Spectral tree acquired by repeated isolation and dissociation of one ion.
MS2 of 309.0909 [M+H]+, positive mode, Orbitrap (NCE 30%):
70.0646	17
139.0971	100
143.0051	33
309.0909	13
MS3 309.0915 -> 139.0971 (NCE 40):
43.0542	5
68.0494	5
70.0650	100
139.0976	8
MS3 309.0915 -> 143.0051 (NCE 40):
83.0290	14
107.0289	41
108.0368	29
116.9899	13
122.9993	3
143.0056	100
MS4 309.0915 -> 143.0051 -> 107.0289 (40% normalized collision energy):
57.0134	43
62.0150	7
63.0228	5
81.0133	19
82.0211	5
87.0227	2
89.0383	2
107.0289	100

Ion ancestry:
C14H15ClFN4O+ -(C8H4ClFO)-> C6H11N4+
C14H15ClFN4O+ -(C7H10N4O)-> C7H5ClF+ -(ClH)-> C7H4F+
Q: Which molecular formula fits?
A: C14H14ClFN4O
Q: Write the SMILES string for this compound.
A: O=C(Cc1c(F)cccc1Cl)N1CCC(n2nccn2)C1
